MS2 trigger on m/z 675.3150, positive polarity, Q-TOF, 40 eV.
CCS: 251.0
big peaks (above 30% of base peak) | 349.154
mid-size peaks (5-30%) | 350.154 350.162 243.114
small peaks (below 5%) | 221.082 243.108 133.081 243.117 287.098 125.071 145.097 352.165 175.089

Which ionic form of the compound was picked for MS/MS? [2M+Na]+. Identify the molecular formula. C19H22N2O3. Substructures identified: amide, methoxy, benzene ring, pyridine. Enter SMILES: COc1c(C)cnc(CN(C)C(=O)C2Cc3ccccc3O2)c1C.
